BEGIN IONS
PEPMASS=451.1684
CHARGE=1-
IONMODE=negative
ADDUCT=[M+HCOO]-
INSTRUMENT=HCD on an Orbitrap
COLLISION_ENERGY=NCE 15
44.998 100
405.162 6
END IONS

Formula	C21H24F2N2O4
Precursor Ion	C22H25F2N2O6-
Rdbe	10
Smiles	O=C(NCc1ccc(Oc2ccccc2F)c(F)c1)N1CCC(OCCO)CC1
